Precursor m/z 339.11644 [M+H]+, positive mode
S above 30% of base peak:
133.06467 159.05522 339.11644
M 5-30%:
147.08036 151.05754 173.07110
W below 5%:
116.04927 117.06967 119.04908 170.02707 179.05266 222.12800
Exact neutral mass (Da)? 338.1089
Candidate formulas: C19H18N2O2S (+0.8 ppm), C18H23ClO2S (-4.6 ppm), C14H18F4N2OS (+4.6 ppm); 40 CHNOPSFCl formulas within 5 ppm
From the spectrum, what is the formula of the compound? C19H18N2O2S
Identify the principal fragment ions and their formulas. 179.05266 C10H11OS+, 159.05522 C9H7N2O+, 151.05754 C9H11S+, 147.08036 C10H11O+, 133.06467 C9H9O+, 119.04908 C8H7O+
Does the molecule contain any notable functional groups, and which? ketone, thioether, benzene ring
What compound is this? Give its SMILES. Cc1ccc(C)c(C(=O)CSc2nnc(-c3ccccc3C)o2)c1
Which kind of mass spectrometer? Orbitrap ID-X
Energy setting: NCE 20
